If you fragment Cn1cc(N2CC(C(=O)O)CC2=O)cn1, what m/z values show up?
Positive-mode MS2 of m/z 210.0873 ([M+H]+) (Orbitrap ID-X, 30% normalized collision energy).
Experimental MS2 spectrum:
Strong: 110.0710 [C5H8N3+] / 210.0874 [C9H12N3O3+]
Medium: 83.0600 [C4H7N2+] / 109.0281 / 125.0707 / 159.0064 / 164.0819 [C8H10N3O+]
